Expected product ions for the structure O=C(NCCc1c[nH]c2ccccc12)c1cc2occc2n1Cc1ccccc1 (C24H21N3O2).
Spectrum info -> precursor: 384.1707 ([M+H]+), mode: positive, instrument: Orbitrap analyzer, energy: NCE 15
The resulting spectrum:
384.1716(5) C24H22N3O2+;
224.0706(100) C14H10NO2+;
198.0911(6) C13H12NO+;
187.0865(6) C11H11N2O+
